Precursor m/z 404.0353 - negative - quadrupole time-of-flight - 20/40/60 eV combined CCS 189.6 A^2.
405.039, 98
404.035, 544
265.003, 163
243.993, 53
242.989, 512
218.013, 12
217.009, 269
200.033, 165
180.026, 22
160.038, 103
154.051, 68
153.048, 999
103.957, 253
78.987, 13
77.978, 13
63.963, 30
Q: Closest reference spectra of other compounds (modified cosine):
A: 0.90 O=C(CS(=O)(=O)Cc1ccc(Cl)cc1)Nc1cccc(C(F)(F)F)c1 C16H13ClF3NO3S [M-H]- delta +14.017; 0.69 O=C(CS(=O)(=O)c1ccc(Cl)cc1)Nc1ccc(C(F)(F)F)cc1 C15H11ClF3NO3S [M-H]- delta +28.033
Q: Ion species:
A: [M-H]-
Q: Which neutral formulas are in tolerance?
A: C13H8F5N7OS (-1.3 ppm), C17H15ClF3NO3S (+3.1 ppm), C23H7F4NO2 (+3.2 ppm); 227 CHNOPSFCl formulas within 10 ppm
Q: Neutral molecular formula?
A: C17H15ClF3NO3S
Q: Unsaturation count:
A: 9
Q: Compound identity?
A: 2-[1-(4-chlorophenyl)ethanesulfonyl]-N-[4-(trifluoromethyl)phenyl]acetamide
Q: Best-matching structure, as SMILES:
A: CC(c1ccc(Cl)cc1)S(=O)(=O)CC(=O)Nc1ccc(C(F)(F)F)cc1
